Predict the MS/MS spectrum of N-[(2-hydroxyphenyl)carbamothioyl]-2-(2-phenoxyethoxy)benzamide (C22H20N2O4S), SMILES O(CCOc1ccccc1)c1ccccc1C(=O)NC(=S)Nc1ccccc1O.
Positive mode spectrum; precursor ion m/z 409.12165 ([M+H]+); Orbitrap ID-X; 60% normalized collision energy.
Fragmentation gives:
strong (> 30 %): 91.05439 / 95.04936. medium (5–30 %): 93.07008 / 119.04951 / 121.02884 / 121.06518 / 147.04468. weak (≤ 5 %): 77.03876 / 79.05436 / 103.05442 / 105.04503 / 107.04940.
